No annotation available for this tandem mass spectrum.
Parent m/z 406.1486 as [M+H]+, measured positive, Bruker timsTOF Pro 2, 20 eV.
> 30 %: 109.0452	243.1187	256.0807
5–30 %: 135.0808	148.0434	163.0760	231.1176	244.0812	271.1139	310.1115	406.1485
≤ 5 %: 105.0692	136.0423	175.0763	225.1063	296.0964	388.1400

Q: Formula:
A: C21H24FNO4S
Q: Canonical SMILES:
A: Cc1cccc(OCC(=O)N(Cc2ccccc2F)C2CCS(=O)(=O)C2)c1C
Q: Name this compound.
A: 2-(2,3-dimethylphenoxy)-N-(1,1-dioxo-1lambda6-thiolan-3-yl)-N-[(2-fluorophenyl)methyl]acetamide
